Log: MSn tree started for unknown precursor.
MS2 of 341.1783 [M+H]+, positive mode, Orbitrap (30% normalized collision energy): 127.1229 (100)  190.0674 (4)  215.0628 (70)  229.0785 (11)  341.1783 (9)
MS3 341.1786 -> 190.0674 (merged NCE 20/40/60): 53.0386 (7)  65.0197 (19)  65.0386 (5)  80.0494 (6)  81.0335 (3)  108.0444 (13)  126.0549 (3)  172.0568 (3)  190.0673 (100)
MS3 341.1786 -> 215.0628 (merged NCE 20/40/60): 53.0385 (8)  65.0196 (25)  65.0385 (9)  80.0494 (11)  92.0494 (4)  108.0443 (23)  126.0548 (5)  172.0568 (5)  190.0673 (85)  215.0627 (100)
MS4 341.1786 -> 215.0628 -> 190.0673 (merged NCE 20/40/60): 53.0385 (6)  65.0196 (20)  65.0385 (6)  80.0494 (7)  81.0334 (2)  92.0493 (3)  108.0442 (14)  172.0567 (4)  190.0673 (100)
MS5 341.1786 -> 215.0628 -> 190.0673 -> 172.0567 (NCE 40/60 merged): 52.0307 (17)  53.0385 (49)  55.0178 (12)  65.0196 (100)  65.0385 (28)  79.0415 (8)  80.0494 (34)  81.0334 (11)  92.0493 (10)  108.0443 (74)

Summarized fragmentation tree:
C16H23F2N4O2+ -(C7H14N2)-> C9H9F2N2O2+
FORMULA: C16H22F2N4O2
SMILES: N(Cc1cc(OCC(F)F)ccn1)C(=O)N1CC2CN(C)CC2C1
